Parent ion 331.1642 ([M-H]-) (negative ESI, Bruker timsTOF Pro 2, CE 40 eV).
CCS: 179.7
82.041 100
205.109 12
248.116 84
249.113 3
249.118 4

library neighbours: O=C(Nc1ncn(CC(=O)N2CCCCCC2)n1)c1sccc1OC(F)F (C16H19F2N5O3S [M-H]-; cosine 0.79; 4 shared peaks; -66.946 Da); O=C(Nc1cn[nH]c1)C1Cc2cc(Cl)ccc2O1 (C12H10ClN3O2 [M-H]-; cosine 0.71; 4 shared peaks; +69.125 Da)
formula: C14H20N8O2
groups: amide
name: 1-methyl-N-[(1R,2S)-2-(1-methyl-1H-1,2,3-triazole-5-amido)cyclohexyl]-1H-1,2,3-triazole-5-carboxamide
smiles: Cn1nncc1C(=O)NC1CCCCC1NC(=O)c1cnnn1C
